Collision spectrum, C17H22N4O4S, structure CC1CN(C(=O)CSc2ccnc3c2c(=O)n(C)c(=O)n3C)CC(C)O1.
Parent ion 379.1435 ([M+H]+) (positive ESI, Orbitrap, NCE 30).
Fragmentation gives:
+++ [>30%]: 222.0334 [C9H8N3O2S+]	236.0492 [C10H10N3O2S+] | ++ [5-30%]: 116.1069 [C6H14NO+]	379.1439 [C17H23N4O4S+]	264.0440 [C11H10N3O3S+]
